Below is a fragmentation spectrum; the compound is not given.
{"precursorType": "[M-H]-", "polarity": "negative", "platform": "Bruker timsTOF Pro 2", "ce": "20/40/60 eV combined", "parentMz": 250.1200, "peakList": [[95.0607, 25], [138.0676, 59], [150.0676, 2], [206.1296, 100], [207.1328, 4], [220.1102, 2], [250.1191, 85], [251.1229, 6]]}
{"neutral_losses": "CO2 (carbon dioxide) to 206.1296", "formula": "C12H17N3O3", "groups": "carboxylic acid, amide, pyrrolidine, pyrazole", "smiles": "Cc1c(C(=O)N2CCC(C)(C(=O)O)C2)cnn1C"}
